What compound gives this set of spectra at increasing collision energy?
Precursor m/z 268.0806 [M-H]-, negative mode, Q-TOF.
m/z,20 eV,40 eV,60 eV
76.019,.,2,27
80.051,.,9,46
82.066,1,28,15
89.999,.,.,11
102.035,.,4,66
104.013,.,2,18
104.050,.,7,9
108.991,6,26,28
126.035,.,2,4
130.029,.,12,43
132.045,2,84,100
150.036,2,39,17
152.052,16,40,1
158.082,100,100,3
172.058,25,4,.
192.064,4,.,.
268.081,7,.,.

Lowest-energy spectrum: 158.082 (C7H12NO3-) on top. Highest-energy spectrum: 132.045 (C8H6NO-) on top.
1. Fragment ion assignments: 172.058 C8H8F2NO-; 158.082 C7H12NO3-; 132.045 C8H6NO-; 130.029 C8H4NO-; 108.991 C3F3O-; 104.013 C6H2NO-; 102.035 C7H4N-; 82.066 C5H8N-
2. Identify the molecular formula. C10H14F3NO4
3. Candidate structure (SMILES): COCC1(C(=O)O)CCCN1C(=O)CC(F)(F)F
